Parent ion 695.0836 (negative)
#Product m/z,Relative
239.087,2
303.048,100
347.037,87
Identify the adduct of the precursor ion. [2M-H]-
Molecular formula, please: C12H16N2O6S2
Composition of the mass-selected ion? C24H31N4O12S4-
Which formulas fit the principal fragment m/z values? 303.048 C11H15N2O4S2-
Top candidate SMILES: O=C(O)c1ccc(S(=O)(=O)NCC2CCS(=O)(=O)CC2)cn1
Instrument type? Bruker timsTOF Pro 2
Collision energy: 40 eV
CCS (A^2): 247.3
